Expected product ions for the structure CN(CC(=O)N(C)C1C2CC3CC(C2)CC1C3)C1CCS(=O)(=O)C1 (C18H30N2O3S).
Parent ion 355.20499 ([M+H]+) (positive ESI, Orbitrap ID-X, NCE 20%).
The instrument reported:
162.05830 | 100; 355.20465 | 47; 221.09555 | 27; 135.11682 | 13
